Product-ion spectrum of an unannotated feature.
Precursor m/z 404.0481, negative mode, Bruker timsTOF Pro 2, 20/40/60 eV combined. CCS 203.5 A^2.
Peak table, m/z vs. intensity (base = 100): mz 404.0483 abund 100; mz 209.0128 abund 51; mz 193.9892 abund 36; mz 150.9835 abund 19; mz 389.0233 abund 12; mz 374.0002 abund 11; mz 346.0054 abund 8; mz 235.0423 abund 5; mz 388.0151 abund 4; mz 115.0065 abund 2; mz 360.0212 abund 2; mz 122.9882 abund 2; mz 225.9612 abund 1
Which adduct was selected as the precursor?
[M-H]-
neutral_monoisotopic_mass:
405.0550
The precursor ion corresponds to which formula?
C18H15ClN3O4S-
What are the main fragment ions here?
389.0233 C17H12ClN3O4S-, 374.0002 C16H9ClN3O4S-, 346.0054 C15H9ClN3O3S-
What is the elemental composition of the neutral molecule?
C18H16ClN3O4S
How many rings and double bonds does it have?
12
Which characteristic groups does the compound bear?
amide; methoxy; benzene ring; aryl chloride
Structure, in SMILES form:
COc1ccc(C(=O)Nc2nc(-c3ccc(OC)c(OC)c3)ns2)cc1Cl
